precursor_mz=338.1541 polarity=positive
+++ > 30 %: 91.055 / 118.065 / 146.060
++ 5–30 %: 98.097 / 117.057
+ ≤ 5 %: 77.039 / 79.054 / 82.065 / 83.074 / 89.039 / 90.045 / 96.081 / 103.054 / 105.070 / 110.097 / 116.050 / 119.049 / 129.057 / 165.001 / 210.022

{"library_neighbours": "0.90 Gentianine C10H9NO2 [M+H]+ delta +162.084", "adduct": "[M+H]+", "candidate_formulas": "C16H23N3O3S (+2.4 ppm), C15H26Cl2FN3 (-5.8 ppm), C10H23ClF3N5O2 (-7.2 ppm); 47 CHNOPSFCl formulas within 10 ppm", "formula": "C16H23N3O3S", "fragments": "146.060 C9H8NO+; 118.065 C8H8N+; 117.057 C8H7N+; 98.097 C6H12N+; 96.081 C6H10N+; 91.055 C7H7+", "smiles": "C(N)C1C(C)CCCN1S(=O)(=O)c1ccc2c(c1)C(=O)NCC2", "instrument": "Bruker timsTOF Pro 2", "collision_energy": "60 eV", "ccs": "178.4"}
